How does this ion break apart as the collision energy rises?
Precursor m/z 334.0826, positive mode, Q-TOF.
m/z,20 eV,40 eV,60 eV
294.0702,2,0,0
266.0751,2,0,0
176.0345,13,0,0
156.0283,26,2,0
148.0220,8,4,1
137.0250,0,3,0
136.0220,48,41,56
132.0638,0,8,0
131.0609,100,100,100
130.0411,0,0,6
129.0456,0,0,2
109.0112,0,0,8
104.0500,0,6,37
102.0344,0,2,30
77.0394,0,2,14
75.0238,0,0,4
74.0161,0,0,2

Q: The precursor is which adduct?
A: [M+H]+
Q: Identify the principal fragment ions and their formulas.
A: 176.0345 C7H8F2NS+; 156.0283 C7H7FNS+; 136.0220 C7H6NS+; 131.0609 C8H7N2+; 104.0500 C7H6N+; 102.0344 C7H4N+
Q: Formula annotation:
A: C16H13F2N3OS
Q: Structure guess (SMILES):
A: c1(C#N)cccc(NCC(=O)Nc2ccccc2SC(F)F)c1
